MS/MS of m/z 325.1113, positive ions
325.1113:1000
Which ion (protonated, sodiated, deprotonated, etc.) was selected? [M+H]+
State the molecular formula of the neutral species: C17H16N4OS
Can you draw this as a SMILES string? CC(=NNC(=O)Cc1cccs1)c1ccc(-n2ccnc2)cc1
Instrument: Orbitrap ID-X
Energy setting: NCE 20%
